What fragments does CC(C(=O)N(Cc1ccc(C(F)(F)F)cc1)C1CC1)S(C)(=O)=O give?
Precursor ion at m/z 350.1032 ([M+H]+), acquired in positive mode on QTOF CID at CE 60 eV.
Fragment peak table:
83.030   2
109.046   74
119.030   10
139.036   8
147.036   3 = C5H9NO2S+
159.043   100 = C8H6F3+
Collision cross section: 176.0
